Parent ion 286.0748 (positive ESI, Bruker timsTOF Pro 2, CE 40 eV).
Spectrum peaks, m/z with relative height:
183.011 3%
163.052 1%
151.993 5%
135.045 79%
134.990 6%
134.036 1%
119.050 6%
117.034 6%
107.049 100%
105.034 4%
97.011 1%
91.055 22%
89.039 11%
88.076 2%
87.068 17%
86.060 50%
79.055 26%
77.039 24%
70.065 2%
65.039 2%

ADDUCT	[M+H]+
FORMULA	C12H15NO5S
GROUPS	carboxylic acid; sulfonamide; benzene ring; morpholine
SMILES	O=C(O)c1ccc(C)c(S(=O)(=O)N2CCOCC2)c1
